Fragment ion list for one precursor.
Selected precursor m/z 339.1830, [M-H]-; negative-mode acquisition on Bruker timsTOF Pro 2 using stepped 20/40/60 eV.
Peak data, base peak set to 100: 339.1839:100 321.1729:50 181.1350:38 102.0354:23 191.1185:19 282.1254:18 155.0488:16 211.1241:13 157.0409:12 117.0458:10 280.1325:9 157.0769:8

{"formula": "C19H24N4O2", "smiles": "C=CCNC(=O)C1(NC(=O)CNc2ccc(C#N)cc2)CCCCC1"}
